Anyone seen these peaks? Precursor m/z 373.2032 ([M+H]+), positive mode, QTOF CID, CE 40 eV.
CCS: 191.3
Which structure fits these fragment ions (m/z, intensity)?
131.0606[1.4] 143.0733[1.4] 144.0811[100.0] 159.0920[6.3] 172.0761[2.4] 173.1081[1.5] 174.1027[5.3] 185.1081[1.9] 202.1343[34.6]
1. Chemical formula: C23H24N4O
2. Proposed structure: c1ccc(C#N)c(N2CCCN(C(=O)Cc3c[nH]c4c(C)cccc34)CC2)c1
